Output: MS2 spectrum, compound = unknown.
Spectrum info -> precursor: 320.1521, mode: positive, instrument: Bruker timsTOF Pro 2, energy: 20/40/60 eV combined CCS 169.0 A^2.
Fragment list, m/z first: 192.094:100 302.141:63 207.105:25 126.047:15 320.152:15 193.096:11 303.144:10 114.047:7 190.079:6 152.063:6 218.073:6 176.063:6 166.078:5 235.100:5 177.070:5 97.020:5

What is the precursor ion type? [M+H]+. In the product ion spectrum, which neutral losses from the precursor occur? H2O (water) to 302.141. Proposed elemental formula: C15H18FN5O2. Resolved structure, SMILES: OC1(Cc2nc(C3CC3)no2)CCCN(c2ncc(F)cn2)C1.
